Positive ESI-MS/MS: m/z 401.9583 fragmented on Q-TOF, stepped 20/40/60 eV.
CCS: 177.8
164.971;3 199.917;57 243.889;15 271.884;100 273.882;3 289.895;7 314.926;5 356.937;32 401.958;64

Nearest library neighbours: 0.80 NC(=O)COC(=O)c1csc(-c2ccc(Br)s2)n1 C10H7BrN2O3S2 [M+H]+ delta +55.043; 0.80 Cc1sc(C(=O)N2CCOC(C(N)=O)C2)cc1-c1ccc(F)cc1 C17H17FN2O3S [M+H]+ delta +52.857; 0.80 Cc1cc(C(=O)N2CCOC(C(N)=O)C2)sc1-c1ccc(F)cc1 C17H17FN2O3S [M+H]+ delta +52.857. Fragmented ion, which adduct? [M+H]+. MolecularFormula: C13H12BrN3O3S2. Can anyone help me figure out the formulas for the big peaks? 356.937 C12H10BrN2O2S2+; 314.926 C10H8BrN2OS2+; 271.884 C8H3BrNOS2+; 243.889 C7H3BrNS2+; 164.971 C7H3NS2+. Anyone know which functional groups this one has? amide, morpholine, thiophene, thiazole, aryl bromide. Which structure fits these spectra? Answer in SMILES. NC(=O)C1CN(C(=O)c2csc(-c3cc(Br)cs3)n2)CCO1.
